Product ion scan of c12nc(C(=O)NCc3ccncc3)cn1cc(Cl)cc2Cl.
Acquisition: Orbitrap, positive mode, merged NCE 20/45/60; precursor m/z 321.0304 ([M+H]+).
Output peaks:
{"peak_list": [[79.0416, 3, "C5H5N+"], [93.0573, 2, "C6H7N+"], [107.0604, 6, "C6H7N2+"], [108.0681, 44, "C6H8N2+"], [131.0604, 4], [135.0553, 15, "C7H7N2O+"], [157.0635, 2], [163.9665, 2], [186.9825, 24, "C7H5Cl2N2+"], [303.0201, 14, "C14H9Cl2N4+"], [321.0303, 100, "C14H11Cl2N4O+"]]}
